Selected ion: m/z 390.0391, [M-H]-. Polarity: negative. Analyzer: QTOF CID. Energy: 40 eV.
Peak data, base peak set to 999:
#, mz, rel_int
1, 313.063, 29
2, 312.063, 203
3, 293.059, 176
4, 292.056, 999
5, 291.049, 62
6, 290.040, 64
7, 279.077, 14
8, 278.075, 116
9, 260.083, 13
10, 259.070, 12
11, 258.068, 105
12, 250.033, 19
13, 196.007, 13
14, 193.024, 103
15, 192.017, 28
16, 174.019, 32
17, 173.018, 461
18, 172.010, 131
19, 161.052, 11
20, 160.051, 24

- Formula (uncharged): C17H14FN3O3S2
- Double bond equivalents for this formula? 12
- Can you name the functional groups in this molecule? amide, aniline nitrogen, sulfonamide, benzene ring, thiazole, aryl fluoride
- Elucidated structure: s1cc(-c2ccccc2F)nc1NC(=O)c1ccccc1NS(C)(=O)=O
